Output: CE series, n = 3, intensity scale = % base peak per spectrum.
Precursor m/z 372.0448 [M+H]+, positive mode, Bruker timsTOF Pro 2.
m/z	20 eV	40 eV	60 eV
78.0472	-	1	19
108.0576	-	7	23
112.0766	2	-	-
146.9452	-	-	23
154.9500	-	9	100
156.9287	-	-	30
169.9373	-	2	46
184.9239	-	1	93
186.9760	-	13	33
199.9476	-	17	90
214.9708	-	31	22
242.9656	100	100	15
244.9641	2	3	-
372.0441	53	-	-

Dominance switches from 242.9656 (C9H8BrO3+) to 154.9500 (C6H4Br+) across the collision energy range.
Based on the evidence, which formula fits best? C15H18BrNO5
Candidate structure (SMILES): COc1cc(C(=O)N2CCC(C(=O)O)CC2)cc(OC)c1Br
